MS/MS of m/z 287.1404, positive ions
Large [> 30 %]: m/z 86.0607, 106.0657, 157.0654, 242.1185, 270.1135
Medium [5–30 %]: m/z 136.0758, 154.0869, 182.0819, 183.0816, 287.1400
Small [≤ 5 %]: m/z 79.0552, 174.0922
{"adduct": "[M+H]+", "formula": "C16H18N2O3", "fragments": "270.1135 C16H16NO3+, 242.1185 C15H16NO2+, 157.0654 C11H9O+, 106.0657 C7H8N+, 86.0607 C4H8NO+", "neutral_losses": "H3N (ammonia) to 270.1135; CH3NO (formamide (or NH3 + CO)) to 242.1185", "smiles": "NC(C(=O)N1CCOC(c2ccco2)C1)c1ccccc1", "name": "2-amino-1-[2-(furan-2-yl)morpholin-4-yl]-2-phenylethan-1-one", "instrument": "Bruker timsTOF Pro 2", "collision_energy": "20 eV", "ccs": "166.2"}
